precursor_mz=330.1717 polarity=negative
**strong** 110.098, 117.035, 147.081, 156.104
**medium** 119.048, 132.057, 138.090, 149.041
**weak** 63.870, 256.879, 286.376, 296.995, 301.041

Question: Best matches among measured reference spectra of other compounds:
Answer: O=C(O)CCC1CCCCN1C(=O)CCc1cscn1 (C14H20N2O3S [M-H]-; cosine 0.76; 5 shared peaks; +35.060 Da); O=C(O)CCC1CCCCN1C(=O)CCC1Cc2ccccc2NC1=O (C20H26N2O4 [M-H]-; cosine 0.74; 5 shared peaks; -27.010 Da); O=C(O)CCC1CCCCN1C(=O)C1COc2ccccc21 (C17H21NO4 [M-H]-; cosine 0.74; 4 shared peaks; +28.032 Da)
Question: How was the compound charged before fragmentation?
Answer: [M-H]-
Question: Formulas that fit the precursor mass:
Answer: C19H25NO4 (+1.9 ppm), C13H26N5O3P (+5.0 ppm), C19H26ClN3 (-7.7 ppm), C17H24F3NO2 (+9.2 ppm); 27 CHNOPSFCl formulas within 10 ppm
Question: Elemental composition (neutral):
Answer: C19H25NO4
Question: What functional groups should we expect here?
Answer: carboxylic acid, amide, benzene ring, piperidine
Question: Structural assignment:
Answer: O=C(O)CCC1CCCCN1C(=O)CC1CCOc2ccccc21
Question: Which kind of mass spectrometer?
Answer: Bruker timsTOF Pro 2
Question: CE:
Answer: 60 eV
Question: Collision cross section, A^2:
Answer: 190.8
